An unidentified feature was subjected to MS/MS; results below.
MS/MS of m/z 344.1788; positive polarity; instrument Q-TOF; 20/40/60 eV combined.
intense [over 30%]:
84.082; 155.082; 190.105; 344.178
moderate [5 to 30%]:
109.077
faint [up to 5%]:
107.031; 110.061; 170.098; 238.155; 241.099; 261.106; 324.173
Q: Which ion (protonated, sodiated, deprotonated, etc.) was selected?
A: [M+H]+
Q: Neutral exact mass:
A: 343.1707
Q: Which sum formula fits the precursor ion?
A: C16H24F2N3O3+
Q: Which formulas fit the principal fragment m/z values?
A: 324.173 C16H23FN3O3+; 190.105 C9H14F2NO+; 109.077 C6H9N2+; 84.082 C5H10N+
Q: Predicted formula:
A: C16H23F2N3O3
Q: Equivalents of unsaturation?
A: 6
Q: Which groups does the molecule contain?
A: amide; piperidine
Q: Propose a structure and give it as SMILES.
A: C(C(=O)N1CCCCC1c1nnc(C2CCOCC2)o1)C(C)(F)F
